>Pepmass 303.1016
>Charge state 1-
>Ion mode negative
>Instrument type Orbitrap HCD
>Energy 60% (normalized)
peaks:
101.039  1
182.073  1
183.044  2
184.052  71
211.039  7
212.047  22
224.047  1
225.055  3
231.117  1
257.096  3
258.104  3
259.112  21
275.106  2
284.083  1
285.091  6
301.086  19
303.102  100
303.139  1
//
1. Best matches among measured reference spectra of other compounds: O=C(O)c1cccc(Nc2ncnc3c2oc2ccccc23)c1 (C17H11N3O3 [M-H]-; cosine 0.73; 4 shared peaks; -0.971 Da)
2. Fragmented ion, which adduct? [M-H]-
3. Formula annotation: C20H16O3
4. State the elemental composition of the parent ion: C20H15O3-
5. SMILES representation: O=C1CCc2cccc3c(O)c(Cc4ccccc4)c(O)c1c23
6. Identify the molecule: 2-benzyl-3,9-dihydroxy-7,8-dihydro-1H-phenalen-1-one
